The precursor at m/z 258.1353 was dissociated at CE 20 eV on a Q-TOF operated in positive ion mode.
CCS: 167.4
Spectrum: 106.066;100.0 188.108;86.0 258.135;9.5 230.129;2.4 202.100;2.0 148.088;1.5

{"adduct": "[M+H]+", "neutral_mass": "257.1277", "candidate_formulas": "C13H15N5O (+1.4 ppm), C9H20FNO6 (+2.2 ppm), C13H23NS2 (+3.2 ppm); 12 CHNOPSFCl formulas within 10 ppm", "formula": "C13H15N5O", "groups": "amide, benzene ring", "smiles": "O=C(Nc1ccc(Cc2nnn[nH]2)cc1)C1CCC1"}
